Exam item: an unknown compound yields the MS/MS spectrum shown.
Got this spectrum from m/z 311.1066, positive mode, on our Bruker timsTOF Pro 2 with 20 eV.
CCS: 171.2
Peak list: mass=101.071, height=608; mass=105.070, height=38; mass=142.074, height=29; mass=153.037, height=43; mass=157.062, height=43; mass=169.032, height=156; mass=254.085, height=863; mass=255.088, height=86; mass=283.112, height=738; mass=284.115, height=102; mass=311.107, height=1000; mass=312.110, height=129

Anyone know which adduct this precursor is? [M+H]+
Which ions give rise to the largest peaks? 283.112 C13H19N2O3S+; 254.085 C12H16NO3S+; 101.071 C4H9N2O+
Neutral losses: CO (carbon monoxide) to 283.112
Molecular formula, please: C14H18N2O4S
What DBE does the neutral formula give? 7
Molecular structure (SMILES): Cc1ccc(S(=O)(=O)CC(=O)N2CCNC(=O)C2)cc1C
